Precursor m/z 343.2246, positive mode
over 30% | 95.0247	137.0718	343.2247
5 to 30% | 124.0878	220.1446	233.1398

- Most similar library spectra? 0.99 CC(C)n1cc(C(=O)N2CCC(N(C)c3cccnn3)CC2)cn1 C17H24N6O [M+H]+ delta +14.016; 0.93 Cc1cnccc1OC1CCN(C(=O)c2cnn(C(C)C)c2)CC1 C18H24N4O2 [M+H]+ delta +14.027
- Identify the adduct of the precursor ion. [M+H]+
- Provide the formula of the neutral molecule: C18H26N6O
- What's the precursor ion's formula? C18H27N6O+
- For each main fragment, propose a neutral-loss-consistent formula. 137.0718 C7H9N2O+, 124.0878 C6H10N3+, 95.0247 C4H3N2O+
- Which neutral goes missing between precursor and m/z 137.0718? C11H18N4
- Identify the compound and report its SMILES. n1(C(C)C)cc(C(=O)N2CCC(N(C)c3ccc(C)nn3)CC2)cn1
- Library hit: N,6-dimethyl-N-{1-[1-(propan-2-yl)-1H-pyrazole-4-carbonyl]piperidin-4-yl}pyridazin-3-amine
- Instrument: Bruker timsTOF Pro 2
- Which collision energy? 20/40/60 eV combined
- Collision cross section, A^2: 189.5
